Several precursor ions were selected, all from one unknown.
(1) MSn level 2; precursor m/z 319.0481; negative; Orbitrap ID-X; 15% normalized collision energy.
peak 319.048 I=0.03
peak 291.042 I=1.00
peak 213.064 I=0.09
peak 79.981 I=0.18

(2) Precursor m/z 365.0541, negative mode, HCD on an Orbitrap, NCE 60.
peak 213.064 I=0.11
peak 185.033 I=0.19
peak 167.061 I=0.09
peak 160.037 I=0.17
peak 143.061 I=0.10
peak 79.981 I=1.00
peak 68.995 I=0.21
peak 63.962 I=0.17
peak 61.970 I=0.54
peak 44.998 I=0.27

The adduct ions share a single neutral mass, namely 320.0554 from 319.0481 as [M-H]-; 320.0559 from 365.0541 as [M+HCOO]-.
FORMULA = C11H11F3N4O2S
FRAGMENTS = from the [M+HCOO]- precursor, 79.981 H2NO2S-; 68.995 CF3-; 63.962 O2S-; 61.970 NOS-
SMILES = NS(=O)(=O)CCc1cn(-c2ccccc2C(F)(F)F)nn1
